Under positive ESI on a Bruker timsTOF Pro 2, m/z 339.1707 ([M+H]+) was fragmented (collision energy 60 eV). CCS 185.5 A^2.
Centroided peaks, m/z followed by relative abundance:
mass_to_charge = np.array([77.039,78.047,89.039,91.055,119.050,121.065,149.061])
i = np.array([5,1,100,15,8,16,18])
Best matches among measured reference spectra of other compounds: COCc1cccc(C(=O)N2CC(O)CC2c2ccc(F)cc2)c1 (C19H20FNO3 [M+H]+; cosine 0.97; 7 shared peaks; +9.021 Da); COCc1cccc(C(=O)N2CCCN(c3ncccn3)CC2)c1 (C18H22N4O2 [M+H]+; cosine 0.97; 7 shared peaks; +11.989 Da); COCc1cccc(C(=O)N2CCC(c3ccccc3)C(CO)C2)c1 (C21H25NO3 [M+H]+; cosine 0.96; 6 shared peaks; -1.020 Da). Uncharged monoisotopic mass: 338.1630. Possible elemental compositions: C20H22N2O3 (+1.1 ppm), C13H28ClN4O2P (-1.2 ppm), C8H22F4N8S (+2.9 ppm), C18H19FN6 (-6.2 ppm), C13H27N2O6P (+8.1 ppm); 45 CHNOPSFCl formulas within 10 ppm. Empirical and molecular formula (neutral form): C20H22N2O3. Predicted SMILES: c1c(COC)cccc1C(=O)N(C)C1CCN(c2ccccc2)C1=O.
